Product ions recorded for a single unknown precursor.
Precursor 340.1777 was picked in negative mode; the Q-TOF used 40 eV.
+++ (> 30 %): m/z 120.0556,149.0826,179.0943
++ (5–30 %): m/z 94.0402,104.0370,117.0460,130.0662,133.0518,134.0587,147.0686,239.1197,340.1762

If [M-H]- is correct, the neutral compound is 340.1777 + 1.0073 = 341.1850 Da.
formula_candidates=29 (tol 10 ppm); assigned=C18H23N5O2; error=-0.6 ppm; rdbe=10
Product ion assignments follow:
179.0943 C8H11N4O-, loss of C10H11NO
149.0826 C7H9N4-, loss of C11H13NO2
147.0686 C7H7N4-, loss of C11H15NO2
134.0587 C8H8NO-, loss of C10H14N4O
120.0556 C6H6N3-, loss of C12H16N2O2
117.0460 C7H5N2-, loss of C11H17N3O2
94.0402 C4H4N3-, loss of C14H18N2O2
Proposed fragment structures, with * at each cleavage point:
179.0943 *CN1CC(OC)C(c2c[nH]nn2)C1
149.0826 *CN1CC(*)C(c2c[nH]nn2)C1
147.0686 *CN1CC(*)C(c2c[nH]nn2)C1
94.0402 *CC(*)c1c[nH]nn1
Hence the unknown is COC1CN(CC(=O)N2CCc3ccccc3C2)CC1c1c[nH]nn1, corresponding to C18H23N5O2.
